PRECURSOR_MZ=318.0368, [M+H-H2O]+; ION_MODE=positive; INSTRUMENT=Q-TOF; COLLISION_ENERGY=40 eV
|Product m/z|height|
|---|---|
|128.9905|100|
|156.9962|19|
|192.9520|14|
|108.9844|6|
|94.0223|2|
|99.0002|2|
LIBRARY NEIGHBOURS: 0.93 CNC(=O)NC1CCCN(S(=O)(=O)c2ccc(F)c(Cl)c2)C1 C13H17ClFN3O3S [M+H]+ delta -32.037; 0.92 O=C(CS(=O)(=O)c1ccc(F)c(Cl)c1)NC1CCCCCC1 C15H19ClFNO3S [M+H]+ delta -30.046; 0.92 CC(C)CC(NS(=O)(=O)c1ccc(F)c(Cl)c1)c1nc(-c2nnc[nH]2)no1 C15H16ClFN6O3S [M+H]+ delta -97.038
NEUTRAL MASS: 335.0394
FORMULA: C13H15ClFNO4S
PRECURSOR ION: C13H14ClFNO3S+
SMILES: O=C(O)CCC1CCCN1S(=O)(=O)c1cccc(Cl)c1F
NAME: 3-[1-(3-chloro-2-fluorobenzenesulfonyl)pyrrolidin-2-yl]propanoic acid
